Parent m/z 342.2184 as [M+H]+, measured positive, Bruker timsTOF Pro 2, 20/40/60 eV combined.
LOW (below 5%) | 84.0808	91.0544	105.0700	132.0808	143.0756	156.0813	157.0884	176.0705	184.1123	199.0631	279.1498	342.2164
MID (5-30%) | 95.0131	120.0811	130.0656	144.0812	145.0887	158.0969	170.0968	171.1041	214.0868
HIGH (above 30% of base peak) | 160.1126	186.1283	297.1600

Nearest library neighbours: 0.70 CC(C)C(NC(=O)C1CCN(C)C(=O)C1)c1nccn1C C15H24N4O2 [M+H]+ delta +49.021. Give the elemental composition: C20H27N3O2. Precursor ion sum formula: C20H28N3O2+. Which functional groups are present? amide, tertiary amine, aniline nitrogen, benzene ring, piperidine, furan. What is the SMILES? Cc1ccc(NC2CCN(C(=O)c3ccoc3)CC2)c(CN(C)C)c1. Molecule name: N-{2-[(dimethylamino)methyl]-4-methylphenyl}-1-(furan-3-carbonyl)piperidin-4-amine.
